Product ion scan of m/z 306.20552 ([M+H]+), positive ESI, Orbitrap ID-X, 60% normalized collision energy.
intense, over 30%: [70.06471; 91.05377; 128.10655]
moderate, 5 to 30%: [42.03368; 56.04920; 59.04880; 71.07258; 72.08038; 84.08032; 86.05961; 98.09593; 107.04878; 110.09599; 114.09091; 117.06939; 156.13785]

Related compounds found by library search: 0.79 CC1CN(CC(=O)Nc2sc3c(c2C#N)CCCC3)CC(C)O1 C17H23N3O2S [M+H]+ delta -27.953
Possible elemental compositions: C13H28ClN5O (0.0 ppm), C12H28N5O2P (+0.6 ppm), C16H29F2NS (-2.1 ppm), C11H24FN7O2 (+2.3 ppm), C18H27NO3 (-2.8 ppm)
Deduce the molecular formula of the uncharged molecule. C18H27NO3
Which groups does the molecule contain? alcohol, tertiary amine, benzene ring, morpholine
Can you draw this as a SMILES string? C=CCc1ccccc1OCC(O)CN1CC(C)OC(C)C1
